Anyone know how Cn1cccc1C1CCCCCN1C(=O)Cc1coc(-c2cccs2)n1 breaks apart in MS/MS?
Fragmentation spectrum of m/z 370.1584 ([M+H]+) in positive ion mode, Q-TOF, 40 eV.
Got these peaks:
strong (>30%): 94.0656 108.0813 109.0112 162.1282 192.0117
medium (5-30%): 79.0549 81.0705 82.0657 84.0815 98.0969 110.9902 120.0814 131.0859 132.0814 134.0970 136.0222 164.0169 166.0327
weak (<5%): 83.0133 133.0889
